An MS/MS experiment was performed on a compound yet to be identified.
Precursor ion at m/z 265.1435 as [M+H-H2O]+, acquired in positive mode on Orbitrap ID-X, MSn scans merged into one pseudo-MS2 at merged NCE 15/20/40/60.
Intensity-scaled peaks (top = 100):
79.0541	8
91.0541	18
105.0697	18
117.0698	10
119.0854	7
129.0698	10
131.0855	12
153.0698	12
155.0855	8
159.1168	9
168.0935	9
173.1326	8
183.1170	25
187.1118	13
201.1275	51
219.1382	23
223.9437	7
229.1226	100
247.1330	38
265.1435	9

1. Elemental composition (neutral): C15H22O5
2. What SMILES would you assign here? C12CCC(C)C(CCC(=O)O)C(C)(O)C1OC(=O)C2=C
